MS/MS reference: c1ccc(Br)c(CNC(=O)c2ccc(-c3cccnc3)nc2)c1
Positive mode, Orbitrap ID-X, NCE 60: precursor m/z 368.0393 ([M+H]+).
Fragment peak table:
130.0649; 12 / 155.0601; 11 C10H7N2+ / 156.0678; 100 C10H8N2+ / 157.0758; 17 C10H9N2+ / 182.0712; 36 C11H8N3+ / 185.0708; 14 C11H9N2O+ / 212.0818; 11 C12H10N3O+ / 368.0383; 27 C18H15BrN3O+
